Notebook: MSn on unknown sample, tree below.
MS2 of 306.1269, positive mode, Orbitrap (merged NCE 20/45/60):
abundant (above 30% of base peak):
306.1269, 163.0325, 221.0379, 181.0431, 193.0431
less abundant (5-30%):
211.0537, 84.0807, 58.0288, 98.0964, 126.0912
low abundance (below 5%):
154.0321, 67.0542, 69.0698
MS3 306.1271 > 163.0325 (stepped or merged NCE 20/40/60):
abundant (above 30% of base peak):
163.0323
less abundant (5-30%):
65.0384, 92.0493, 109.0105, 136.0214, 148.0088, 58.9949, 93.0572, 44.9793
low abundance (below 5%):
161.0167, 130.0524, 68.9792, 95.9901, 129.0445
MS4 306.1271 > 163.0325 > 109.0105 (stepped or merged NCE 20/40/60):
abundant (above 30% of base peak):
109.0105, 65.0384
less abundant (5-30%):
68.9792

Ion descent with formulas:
C15H20N3O2S+ -(C7H13NO2)-> C8H7N2S+ -(C2H2N2)-> C6H5S+
{"adduct": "[M+H]+", "formula": "C15H19N3O2S", "smiles": "Cc1sc2ncn(CC(=O)NC3CCCC3)c(=O)c2c1C"}
